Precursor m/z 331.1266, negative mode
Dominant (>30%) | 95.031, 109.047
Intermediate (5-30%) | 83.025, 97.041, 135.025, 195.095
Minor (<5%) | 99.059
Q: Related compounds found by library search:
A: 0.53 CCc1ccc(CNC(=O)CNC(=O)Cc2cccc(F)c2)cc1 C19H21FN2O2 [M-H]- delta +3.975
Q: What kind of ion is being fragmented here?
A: [M-H]-
Q: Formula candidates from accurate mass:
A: C18H18F2N2O2 (+0.7 ppm), C21H20N2S (-2.5 ppm), C13H21FN4O3S (+6.1 ppm), C16H26ClO3P (+9.2 ppm); 61 CHNOPSFCl formulas within 10 ppm
Q: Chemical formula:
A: C18H18F2N2O2
Q: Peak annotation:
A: 135.025 C8H4FO-, 97.041 C4H5N2O-, 83.025 C3H3N2O-
Q: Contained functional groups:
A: amide; benzene ring; aryl fluoride
Q: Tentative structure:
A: CC(NC(=O)CNC(=O)Cc1cccc(F)c1)c1ccc(F)cc1
Q: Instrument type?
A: Bruker timsTOF Pro 2
Q: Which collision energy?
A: 60 eV
Q: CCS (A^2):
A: 177.8
